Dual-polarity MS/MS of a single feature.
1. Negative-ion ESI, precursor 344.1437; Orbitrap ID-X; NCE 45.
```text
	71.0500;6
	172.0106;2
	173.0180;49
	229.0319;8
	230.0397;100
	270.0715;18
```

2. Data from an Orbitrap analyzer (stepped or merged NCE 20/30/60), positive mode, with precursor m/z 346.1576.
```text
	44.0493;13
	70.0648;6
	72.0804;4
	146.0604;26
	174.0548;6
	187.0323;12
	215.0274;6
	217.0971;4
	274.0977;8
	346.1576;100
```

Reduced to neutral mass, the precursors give 345.1510 from 344.1437 as [M-H]-; 345.1503 from 346.1576 as [M+H]+.
Which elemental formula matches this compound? C18H23N3O2S
Fragmentation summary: from the [M+H]+ precursor, 215.0274 C11H7N2OS+, 187.0323 C10H7N2S+, 72.0804 C4H10N+, 70.0648 C4H8N+, 44.0493 C2H6N+
Give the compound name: (Chimeric precursor selection)
What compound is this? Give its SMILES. CCCCOCCCN1CC(=O)C(c2nc3ccccc3s2)=C1N
